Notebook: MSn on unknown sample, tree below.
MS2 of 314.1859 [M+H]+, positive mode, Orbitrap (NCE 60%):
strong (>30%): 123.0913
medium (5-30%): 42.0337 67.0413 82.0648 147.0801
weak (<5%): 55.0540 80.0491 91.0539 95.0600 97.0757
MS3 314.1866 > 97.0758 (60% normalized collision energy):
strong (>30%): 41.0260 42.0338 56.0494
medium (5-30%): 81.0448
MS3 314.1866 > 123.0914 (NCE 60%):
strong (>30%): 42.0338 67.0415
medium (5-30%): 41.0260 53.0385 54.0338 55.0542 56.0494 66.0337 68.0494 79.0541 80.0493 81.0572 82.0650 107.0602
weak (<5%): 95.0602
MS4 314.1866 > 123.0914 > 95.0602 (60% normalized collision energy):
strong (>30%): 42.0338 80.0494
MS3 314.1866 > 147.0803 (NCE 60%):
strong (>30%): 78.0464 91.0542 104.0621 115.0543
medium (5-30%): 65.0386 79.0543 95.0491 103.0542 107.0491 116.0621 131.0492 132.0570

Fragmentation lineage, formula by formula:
C18H24N3O2+ -(C13H15NO2)-> C5H9N2+
C18H24N3O2+ -(C11H13NO2)-> C7H11N2+ -(C2H4)-> C5H7N2+
C18H24N3O2+ -(C8H13N3O)-> C10H11O+
- Composition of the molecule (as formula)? C18H23N3O2
- Structure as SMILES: COc1ccc2c(c1)C(C(=O)NC(C)c1cn(C)nc1C)CC2
